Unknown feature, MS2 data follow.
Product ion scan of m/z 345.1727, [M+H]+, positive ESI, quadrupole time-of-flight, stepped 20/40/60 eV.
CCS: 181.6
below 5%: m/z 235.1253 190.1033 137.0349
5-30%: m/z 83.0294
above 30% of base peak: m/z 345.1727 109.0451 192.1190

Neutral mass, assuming [M+H]+: 345.1727 - 1.0073 = 344.1654 Da.
Formula: C18H21FN4O2, +1.7 ppm, RDBE 10 (one of 54 candidates at 10 ppm).
Diagnostic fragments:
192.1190 C12H15FN+, loss of C6H7N3O2
109.0451 C7H6F+, loss of C11H16N4O2; fluorobenzyl
Q: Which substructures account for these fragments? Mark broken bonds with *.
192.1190 *C1CCN(Cc2ccccc2F)CC1
109.0451 *Cc1ccccc1F
Spectrum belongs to N-{1-[(2-fluorophenyl)methyl]piperidin-4-yl}-6-methoxypyridazine-3-carboxamide (C18H21FN4O2); structure given as COc1ccc(C(=O)NC2CCN(Cc3ccccc3F)CC2)nn1.
